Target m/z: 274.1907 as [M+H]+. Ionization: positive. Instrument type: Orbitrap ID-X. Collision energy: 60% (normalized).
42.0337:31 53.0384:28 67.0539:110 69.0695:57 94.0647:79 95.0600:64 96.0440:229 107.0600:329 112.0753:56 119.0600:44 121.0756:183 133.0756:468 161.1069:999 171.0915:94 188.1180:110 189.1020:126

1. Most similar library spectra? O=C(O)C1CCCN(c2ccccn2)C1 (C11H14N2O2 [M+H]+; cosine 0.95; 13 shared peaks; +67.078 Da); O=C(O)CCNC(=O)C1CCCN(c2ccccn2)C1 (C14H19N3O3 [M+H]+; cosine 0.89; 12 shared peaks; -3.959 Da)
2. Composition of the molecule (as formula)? C16H23N3O
3. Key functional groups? amide; pyridine; piperidine
4. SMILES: O=C(NC1CCCC1)C1CCCN(c2ccccn2)C1
